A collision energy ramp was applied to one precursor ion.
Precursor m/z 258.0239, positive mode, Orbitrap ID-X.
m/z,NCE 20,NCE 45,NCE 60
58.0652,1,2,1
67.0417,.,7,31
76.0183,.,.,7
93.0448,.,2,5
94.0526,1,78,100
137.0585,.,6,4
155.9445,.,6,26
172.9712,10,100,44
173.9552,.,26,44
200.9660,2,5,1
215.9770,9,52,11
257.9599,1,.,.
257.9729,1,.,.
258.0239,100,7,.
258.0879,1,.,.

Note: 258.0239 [C9H13BrN3O+] is the top peak at low CE, replaced by 94.0526 [C5H6N2+] once the energy is high.
ADDUCT: [M+H]+
FRAGMENTS: 215.9770 C6H7BrN3O+, 172.9712 C5H6BrN2+, 155.9445 C5H3BrN+, 94.0526 C5H6N2+, 67.0417 C4H5N+
FORMULA: C9H12BrN3O
SMILES: c1(N)cc(C(=O)NC(C)C)c(Br)cn1
